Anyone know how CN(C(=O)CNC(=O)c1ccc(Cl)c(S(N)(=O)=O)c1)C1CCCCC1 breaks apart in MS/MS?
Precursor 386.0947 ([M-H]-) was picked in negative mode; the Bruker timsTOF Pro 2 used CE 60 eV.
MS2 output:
# Big peaks (over 30%)
79.9814, 77.9657
# Mid-size peaks (5 to 30%)
214.9699, 189.9735, 178.9917, 165.0263, 165.0202, 153.9965, 145.0389, 128.0388, 118.0314, 108.0202, 90.0346, 63.9620, 61.9703
# Small peaks (up to 5%)
193.0103
CCS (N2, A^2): 188.5
